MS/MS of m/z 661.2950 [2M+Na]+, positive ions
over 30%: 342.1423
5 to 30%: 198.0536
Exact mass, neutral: 319.1532
What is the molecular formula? C16H21N3O4
Which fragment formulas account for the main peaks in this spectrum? 342.1423 C16H21N3NaO4+; 198.0536 C10H9NNaO2+
Can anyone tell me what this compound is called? 3-hydroxy-1-(2-oxo-1,2,5,6,7,8-hexahydroquinoline-3-carbonyl)piperidine-3-carboxamide
What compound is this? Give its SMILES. NC(=O)C1(O)CCCN(C(=O)c2cc3c([nH]c2=O)CCCC3)C1
MS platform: Bruker timsTOF Pro 2
Which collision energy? 20/40/60 eV combined
CCS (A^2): 247.4
